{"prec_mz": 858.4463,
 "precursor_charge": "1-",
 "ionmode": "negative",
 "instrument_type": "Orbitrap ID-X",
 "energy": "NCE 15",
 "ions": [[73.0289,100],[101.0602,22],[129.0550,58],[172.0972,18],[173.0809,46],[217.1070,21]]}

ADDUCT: [M+HCOO]-
NEUTRAL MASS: 813.4511
FORMULA: C41H67NO15
NP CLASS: Polyketides / Macrolides
SMILES: CCC(=O)OC1CC(=O)OC(C)CC=CC=CC(O)C(C)CC(CC=O)C(OC2OC(C)C(OC3CC(C)(O)C(OC(=O)CC)C(C)O3)C(N(C)C)C2O)C1OC
NAME: Midecamycin
REPORTED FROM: Streptomyces mycarofaciens, Streptomyces fradiae
